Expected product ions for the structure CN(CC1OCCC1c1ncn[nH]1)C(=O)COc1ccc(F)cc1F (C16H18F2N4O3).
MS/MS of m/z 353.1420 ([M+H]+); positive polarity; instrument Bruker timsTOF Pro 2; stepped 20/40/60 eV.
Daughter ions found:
[96.0564,43]  [98.0609,116]  [108.0565,91]  [110.0721,83]  [115.0360,27]  [122.0722,130]  [123.0433,59]  [124.0877,70]  [134.0721,59]  [137.0830,339]  [143.0311,68]  [152.0825,357]  [180.1014,87]  [223.1194,20]  [224.1269,22]  [353.1426,1000].
CCS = 177.0
